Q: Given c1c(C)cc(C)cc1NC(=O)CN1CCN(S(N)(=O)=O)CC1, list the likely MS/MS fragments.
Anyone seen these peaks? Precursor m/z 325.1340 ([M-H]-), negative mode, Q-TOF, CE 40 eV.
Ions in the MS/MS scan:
tall (30-100%): m/z 246.1613
medium (5-30%): m/z 77.9659; 120.0821
